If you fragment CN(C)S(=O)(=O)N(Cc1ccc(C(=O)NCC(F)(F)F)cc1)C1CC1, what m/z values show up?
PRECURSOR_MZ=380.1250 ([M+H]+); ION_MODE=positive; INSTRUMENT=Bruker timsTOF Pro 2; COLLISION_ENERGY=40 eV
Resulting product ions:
107.0493:31[C7H7O+] 118.0418:57 168.0626:29 188.0688:999[C9H9F3N+] 216.0637:972[C10H9F3NO+]
